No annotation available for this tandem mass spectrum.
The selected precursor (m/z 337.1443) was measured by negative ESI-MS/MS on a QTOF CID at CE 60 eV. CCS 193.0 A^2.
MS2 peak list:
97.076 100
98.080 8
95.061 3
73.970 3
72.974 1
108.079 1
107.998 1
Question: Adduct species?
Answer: [M-H]-
Question: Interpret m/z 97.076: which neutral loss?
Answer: C9H12N4O2S
Question: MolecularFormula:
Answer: C14H22N6O2S
Question: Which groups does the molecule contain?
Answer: amide; thioether
Question: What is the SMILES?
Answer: CC(C)Cn1nnnc1SCC(=O)Nc1cc(C(C)(C)C)no1
